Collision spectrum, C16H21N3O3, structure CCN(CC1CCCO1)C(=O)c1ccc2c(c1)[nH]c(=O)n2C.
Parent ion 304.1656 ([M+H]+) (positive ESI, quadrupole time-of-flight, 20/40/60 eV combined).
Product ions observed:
[peak 92.050 / 5.4 [C6H6N+], peak 119.061 / 15.8 [C7H7N2+], peak 147.056 / 31.1 [C8H7N2O+], peak 175.052 / 100.0 [C9H7N2O2+], peak 304.166 / 8.3 [C16H22N3O3+]]
